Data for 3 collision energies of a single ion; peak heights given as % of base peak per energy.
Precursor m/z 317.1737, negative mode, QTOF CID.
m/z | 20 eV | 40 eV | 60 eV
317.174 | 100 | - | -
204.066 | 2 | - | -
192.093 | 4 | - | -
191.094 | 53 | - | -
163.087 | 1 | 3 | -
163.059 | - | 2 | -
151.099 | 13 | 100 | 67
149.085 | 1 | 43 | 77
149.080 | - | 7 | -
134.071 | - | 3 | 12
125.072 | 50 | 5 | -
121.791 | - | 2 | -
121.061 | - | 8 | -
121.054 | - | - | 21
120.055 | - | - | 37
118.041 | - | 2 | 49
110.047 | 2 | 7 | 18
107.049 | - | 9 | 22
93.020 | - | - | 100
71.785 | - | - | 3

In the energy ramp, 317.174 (C15H21N6O2-) starts as the base peak and 93.020 (C3HN4-) ends as it.
What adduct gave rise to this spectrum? [M-H]-. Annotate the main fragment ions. 191.094 C9H11N4O-, 151.099 C7H11N4-, 149.085 C7H9N4-, 134.071 C7H8N3-, 125.072 C6H9N2O-, 121.054 C5H5N4-, 120.055 C6H6N3-, 118.041 C6H4N3-. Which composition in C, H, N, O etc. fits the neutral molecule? C15H22N6O2. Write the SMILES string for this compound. Cc1nn(C)c(C)c1OCC(=O)N1CCCCC1c1nc[nH]n1. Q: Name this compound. 1-[2-(1H-1,2,4-triazol-3-yl)piperidin-1-yl]-2-[(1,3,5-trimethyl-1H-pyrazol-4-yl)oxy]ethan-1-one.
